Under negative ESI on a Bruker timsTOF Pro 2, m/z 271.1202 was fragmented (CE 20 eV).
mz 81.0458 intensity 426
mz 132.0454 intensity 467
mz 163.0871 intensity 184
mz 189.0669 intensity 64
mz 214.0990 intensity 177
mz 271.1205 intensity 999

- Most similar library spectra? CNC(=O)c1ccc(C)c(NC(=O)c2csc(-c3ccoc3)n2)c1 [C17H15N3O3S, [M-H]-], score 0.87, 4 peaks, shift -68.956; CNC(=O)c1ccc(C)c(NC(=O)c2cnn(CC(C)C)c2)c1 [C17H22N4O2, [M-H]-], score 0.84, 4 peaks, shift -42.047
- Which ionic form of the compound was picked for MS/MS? [M-H]-
- what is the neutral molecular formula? C14H16N4O2
- What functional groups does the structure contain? amide; benzene ring; pyrazole
- Predicted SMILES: CNC(=O)Cc1ccc(NC(=O)c2cnn(C)c2)cc1
